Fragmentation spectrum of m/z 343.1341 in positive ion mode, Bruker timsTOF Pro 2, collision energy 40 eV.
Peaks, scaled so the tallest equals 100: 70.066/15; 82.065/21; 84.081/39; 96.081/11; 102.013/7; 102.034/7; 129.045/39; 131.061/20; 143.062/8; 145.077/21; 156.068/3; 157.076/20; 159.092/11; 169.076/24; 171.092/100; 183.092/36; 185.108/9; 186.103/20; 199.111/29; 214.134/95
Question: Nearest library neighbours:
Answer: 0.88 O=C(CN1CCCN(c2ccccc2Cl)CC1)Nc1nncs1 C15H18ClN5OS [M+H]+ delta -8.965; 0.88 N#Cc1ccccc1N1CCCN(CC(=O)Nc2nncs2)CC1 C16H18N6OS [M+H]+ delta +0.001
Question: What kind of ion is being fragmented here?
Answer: [M+H]+
Question: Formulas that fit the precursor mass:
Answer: C16H18N6OS (+1.6 ppm), C13H25ClFN2O3P (-2.1 ppm), C13H24F2N2O2S2 (+6.1 ppm), C14H28Cl2N2OS (-9.1 ppm), C13H14N10O2 (-9.6 ppm); 72 CHNOPSFCl formulas within 10 ppm
Question: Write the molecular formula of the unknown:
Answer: C16H18N6OS
Question: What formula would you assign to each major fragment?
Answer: 214.134 C13H16N3+; 183.092 C12H11N2+; 171.092 C11H11N2+; 169.076 C11H9N2+; 145.077 C9H9N2+; 129.045 C8H5N2+; 84.081 C5H10N+; 82.065 C5H8N+
Question: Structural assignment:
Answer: N#Cc1ccc(N2CCCN(CC(=O)Nc3nncs3)CC2)cc1
